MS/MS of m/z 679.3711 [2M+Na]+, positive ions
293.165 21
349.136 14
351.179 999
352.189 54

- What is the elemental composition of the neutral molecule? C18H24N4O2
- Parent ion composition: C36H48N8NaO4+
- DBE: 9
- Instrument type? Bruker timsTOF Pro 2
- Collision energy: 40 eV
- CCS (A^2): 255.8
